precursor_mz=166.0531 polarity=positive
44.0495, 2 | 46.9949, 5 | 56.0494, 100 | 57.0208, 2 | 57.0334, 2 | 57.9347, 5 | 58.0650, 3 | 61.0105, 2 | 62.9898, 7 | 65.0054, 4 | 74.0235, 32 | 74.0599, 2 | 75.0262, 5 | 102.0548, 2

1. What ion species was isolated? [M+H]+
2. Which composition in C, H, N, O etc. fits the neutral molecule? C5H11NO3S
3. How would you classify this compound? Amino acids, peptides, and analogues
4. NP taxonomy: Amino acids and Peptides; Small peptides
5. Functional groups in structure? carboxylic acid, primary amine
6. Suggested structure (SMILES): C[S+]([O-])CCC(N)C(=O)O
7. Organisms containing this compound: Bombyx mori
8. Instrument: Orbitrap ID-X
9. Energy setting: NCE 60
